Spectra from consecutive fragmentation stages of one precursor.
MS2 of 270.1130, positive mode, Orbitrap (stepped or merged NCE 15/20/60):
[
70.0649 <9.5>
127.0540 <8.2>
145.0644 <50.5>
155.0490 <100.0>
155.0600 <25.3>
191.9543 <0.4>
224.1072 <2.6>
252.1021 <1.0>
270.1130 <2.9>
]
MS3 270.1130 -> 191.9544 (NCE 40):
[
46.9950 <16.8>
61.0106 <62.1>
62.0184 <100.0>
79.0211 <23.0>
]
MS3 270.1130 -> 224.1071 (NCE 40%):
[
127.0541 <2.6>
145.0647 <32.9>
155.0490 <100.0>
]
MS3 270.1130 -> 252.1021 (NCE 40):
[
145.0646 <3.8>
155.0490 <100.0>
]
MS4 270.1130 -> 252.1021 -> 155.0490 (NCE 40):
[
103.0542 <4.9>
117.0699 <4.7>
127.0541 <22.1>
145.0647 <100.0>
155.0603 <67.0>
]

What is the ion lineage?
C16H16NO3+ -(CH2O2)-> C15H14NO+
C16H16NO3+ -(H2O)-> C16H14NO2+ -(C5H7NO)-> C11H7O+
ADDUCT: [M+H]+
FORMULA: C16H15NO3
SMILES: O=C(NC1(C(=O)O)CCC1)c1ccc2ccccc2c1
